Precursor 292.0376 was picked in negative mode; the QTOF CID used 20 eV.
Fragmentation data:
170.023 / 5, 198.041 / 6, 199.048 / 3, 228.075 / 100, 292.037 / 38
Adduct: [M-H]-
Neutral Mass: 293.0446
Fragments: 170.023 C8H3F3N-
Formula: C10H10F3N3O2S
Rdbe: 6
Groups: primary amine, nitrile, sulfonamide, benzene ring, trifluoromethyl
Smiles: S(=O)(=O)(NCCN)c1ccc(C#N)c(C(F)(F)F)c1
